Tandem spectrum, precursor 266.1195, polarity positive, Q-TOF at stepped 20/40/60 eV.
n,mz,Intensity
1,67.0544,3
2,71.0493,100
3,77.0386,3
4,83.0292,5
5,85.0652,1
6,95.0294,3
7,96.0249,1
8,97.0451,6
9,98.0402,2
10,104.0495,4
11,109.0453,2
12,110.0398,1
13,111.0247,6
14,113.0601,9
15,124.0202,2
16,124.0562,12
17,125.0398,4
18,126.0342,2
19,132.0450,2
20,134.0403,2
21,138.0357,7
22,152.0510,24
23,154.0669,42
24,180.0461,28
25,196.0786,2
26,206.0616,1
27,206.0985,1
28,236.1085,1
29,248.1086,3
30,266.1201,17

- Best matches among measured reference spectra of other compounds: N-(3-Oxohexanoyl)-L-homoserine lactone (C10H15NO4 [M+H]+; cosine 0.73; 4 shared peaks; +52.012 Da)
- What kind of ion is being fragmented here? [M+H]+
- Give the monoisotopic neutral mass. 265.1114
- Candidate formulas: C11H17F2NO4 (-1.3 ppm), C14H16FNO3 (+3.0 ppm), C10H15N7S (+4.7 ppm), C8H17FN5O2P (+6.9 ppm), C17H15NO2 (+7.3 ppm); 17 CHNOPSFCl formulas within 10 ppm
- Based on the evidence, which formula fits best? C14H16FNO3
- Inferred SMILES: O=C(CC1CCCO1)N1CCOc2ccc(F)cc21
- What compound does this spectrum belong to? 1-(6-fluoro-3,4-dihydro-2H-1,4-benzoxazin-4-yl)-2-(oxolan-2-yl)ethan-1-one
